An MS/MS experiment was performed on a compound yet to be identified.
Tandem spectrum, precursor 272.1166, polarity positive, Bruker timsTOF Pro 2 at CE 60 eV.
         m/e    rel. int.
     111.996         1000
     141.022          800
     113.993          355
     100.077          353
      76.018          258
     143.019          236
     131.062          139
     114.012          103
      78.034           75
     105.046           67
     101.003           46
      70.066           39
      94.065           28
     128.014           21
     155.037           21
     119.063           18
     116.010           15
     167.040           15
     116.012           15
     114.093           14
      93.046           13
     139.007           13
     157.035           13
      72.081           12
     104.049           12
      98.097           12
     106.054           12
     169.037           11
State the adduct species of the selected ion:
[M+H]+
Major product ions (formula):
141.022 C6H6ClN2+; 111.996 C5H3ClN+; 100.077 C5H10NO+
Empirical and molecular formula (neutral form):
C12H18ClN3O2
Canonical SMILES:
OC(CNc1ccc(Cl)cn1)CN1CCOCC1
